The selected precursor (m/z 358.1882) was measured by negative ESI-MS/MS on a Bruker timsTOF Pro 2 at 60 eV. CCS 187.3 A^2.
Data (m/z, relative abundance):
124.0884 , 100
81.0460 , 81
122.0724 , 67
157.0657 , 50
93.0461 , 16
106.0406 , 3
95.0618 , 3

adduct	[M+HCOO]-
neutral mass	313.1903
precursor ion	C18H24N5O3-
fragments	157.0657 C11H9O-, 124.0884 C6H10N3-, 122.0724 C6H8N3-, 93.0461 C5H5N2-, 81.0460 C4H5N2-
formula	C17H23N5O
rdbe	9
groups	amide, secondary amine, benzene ring, pyrrolidine
smiles	Cc1ccc(CCC(=O)NC2CNCC2n2ccnn2)c(C)c1
